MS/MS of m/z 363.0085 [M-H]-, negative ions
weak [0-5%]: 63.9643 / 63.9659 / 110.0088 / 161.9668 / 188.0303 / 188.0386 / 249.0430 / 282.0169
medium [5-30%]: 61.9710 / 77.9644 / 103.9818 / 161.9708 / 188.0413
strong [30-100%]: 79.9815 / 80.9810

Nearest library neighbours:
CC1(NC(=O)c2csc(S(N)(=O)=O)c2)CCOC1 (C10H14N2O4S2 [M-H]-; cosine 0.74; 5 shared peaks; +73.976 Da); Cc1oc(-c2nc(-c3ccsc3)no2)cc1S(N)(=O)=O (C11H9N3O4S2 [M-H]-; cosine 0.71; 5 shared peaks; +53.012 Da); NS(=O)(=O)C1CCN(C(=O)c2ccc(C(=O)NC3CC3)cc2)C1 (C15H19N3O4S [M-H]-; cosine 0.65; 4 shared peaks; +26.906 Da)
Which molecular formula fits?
C13H11F3N2O3S2
Top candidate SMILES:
NS(=O)(=O)c1ccc(CNC(=O)c2cccc(C(F)(F)F)c2)s1
MS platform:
Bruker timsTOF Pro 2
Energy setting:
60 eV
Collision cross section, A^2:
184.6
